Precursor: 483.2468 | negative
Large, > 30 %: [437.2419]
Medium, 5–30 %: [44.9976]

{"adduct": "[M+HCOO]-", "formula": "C22H30N8O2", "fragments": "437.2419 C22H29N8O2-", "smiles": "COCCn1cnc2c(N3CC4CN(C(=O)c5cc(C(C)(C)C)[nH]n5)CC4C3)ncnc21", "instrument": "Orbitrap ID-X", "collision_energy": "NCE 20"}
